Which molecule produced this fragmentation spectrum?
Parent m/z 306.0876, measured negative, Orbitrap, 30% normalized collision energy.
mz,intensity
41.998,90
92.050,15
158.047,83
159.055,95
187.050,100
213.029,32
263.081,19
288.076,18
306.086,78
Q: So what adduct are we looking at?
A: [M-H]-
Q: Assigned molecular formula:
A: C17H13N3O3
Q: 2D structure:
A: Nc1nc2cc3c(cc2cc1C(=O)Nc1ccccc1)OCO3
